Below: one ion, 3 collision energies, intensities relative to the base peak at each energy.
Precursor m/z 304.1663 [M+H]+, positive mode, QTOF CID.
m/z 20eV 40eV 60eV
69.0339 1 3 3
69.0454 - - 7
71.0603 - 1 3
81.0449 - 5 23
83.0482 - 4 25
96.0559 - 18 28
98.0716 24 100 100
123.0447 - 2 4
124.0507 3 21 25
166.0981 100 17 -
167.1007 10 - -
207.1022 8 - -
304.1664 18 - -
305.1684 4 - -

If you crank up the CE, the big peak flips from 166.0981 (C8H12N3O+) to 98.0716 (C4H8N3+).
Note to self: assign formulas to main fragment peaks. 166.0981 C8H12N3O+; 124.0507 C5H6N3O+; 98.0716 C4H8N3+; 96.0559 C4H6N3+; 83.0482 C5H7O+; 81.0449 C4H5N2+
So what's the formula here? C16H21N3O3
Output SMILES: CCOc1ccccc1OCCCC(=O)Nc1ccnn1C
